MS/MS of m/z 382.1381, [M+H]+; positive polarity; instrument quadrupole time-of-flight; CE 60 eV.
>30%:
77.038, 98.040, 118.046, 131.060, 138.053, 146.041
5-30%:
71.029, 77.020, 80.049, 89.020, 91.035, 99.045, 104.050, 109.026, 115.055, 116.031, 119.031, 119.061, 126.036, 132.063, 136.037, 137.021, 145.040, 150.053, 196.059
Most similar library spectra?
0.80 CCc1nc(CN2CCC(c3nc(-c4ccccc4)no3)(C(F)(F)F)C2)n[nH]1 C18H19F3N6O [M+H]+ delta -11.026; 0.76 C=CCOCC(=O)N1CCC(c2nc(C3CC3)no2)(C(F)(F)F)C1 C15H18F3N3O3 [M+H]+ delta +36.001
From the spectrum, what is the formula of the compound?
C18H18F3N3O3
Fragmentation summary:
146.041 C6H6F2NO+; 131.060 C8H7N2+; 77.038 C6H5+
Structure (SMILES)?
c1cccc(-c2noc(C3(C(F)(F)F)CCN(C(=O)COCC=C)C3)n2)c1
